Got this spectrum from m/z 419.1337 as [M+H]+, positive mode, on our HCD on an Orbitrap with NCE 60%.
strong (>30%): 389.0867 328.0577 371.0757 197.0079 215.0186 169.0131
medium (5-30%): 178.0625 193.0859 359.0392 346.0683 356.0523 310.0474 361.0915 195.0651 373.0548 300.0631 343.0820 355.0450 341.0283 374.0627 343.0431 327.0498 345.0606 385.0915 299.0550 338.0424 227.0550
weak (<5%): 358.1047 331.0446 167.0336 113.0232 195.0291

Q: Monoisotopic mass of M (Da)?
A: 418.1264
Q: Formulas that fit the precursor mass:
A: C21H22O9 (+0.1 ppm), C27H24Cl2 (+2.2 ppm), C20H17F3N4O3 (+2.7 ppm), C25H20ClFN2O (+3.8 ppm); 110 CHNOPSFCl formulas within 5 ppm
Q: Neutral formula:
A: C21H22O9
Q: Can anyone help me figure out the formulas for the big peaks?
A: 389.0867 C19H17O9+; 371.0757 C19H15O8+; 361.0915 C18H17O8+; 193.0859 C11H13O3+; 178.0625 C10H10O3+
Q: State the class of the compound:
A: Phenylpropanoids and polyketides / Flavonoids
Q: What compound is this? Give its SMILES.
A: COc1cc(-c2cc(=O)c3c(O)c(OC)c(OC)c(OC)c3o2)cc(OC)c1OC
Q: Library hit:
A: Gardenin A
